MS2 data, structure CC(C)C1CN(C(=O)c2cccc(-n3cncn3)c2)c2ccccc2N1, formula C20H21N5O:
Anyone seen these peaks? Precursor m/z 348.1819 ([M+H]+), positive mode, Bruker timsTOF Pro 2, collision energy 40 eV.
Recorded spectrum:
BEGIN PEAKS
90.034[8] [C6H4N+]
117.045[22] [C7H5N2+]
132.068[8] [C8H8N2+]
133.076[56] [C8H9N2+]
144.056[32] [C8H6N3+]
145.040[100] [C8H5N2O+]
172.051[60] [C9H6N3O+]
176.131[15] [C11H16N2+]
348.183[4] [C20H22N5O+]
END PEAKS
Ion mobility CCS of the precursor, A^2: 188.3
